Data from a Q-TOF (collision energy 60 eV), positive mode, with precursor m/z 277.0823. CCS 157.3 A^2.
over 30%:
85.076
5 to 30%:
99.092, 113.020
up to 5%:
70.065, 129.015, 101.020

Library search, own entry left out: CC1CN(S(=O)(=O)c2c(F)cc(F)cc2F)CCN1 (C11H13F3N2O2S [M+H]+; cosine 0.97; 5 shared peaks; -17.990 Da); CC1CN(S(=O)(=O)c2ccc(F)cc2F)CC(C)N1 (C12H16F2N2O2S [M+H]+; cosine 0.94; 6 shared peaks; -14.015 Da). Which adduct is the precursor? [M+H]+. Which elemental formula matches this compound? C11H14F2N2O2S. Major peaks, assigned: 113.020 C6H3F2+; 99.092 C5H11N2+; 85.076 C4H9N2+; 70.065 C4H8N+. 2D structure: CC1CN(S(=O)(=O)c2ccc(F)cc2F)CCN1.
